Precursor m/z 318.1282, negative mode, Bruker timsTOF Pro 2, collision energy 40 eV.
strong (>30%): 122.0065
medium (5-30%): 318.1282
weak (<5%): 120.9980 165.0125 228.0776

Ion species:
[M-H]-
Mass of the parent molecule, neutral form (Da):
319.1354
Write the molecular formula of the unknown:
C16H21N3O2S
Main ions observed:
122.0065 C6H4NS-, 120.9980 C6H3NS-
Which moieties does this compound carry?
amide, lactam, thiophene
Give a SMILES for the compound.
CC(C)(C)C1NC(=O)CCC1NC(=O)c1cc2[nH]ccc2s1
